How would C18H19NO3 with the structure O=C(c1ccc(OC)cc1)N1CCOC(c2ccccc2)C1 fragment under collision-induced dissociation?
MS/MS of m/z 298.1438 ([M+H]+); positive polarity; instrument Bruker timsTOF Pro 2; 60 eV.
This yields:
| m/z | rel. int. |
|---|---|
| 77.038 | 999 |
| 92.026 | 490 |
| 135.045 | 438 |
| 107.049 | 283 |
| 79.054 | 66 |
| 178.079 | 46 |
| 165.070 | 26 |
| 91.054 | 22 |
